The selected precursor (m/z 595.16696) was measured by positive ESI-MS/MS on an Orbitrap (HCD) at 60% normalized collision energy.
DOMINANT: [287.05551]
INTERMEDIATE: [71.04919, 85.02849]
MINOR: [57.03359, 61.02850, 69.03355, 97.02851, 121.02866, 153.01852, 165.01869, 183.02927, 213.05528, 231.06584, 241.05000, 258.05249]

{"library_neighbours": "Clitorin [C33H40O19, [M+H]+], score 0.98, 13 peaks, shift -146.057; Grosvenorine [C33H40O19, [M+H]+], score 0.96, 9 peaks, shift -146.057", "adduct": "[M+H]+", "formula": "C27H30O15", "fragments": "287.05551 C15H11O6+, 153.01852 C7H5O4+, 85.02849 C4H5O2+, 71.04919 C4H7O+, 57.03359 C3H5O+", "diagnostic_ions": "153.01852 = flavonoid A-ring RDA ion (1,3A+)", "np_class": "Shikimates and Phenylpropanoids > Flavonoids", "groups": "phenol; alcohol; glycoside; benzene ring", "smiles": "OC1C(CO)OC(Oc2c(-c3ccc(O)cc3)oc3cc(O)cc(O)c3c2=O)C(O)C1OC1OC(C)C(O)C(O)C1O", "name": "3''-O-L-Rhamnopyranosylastragalin"}
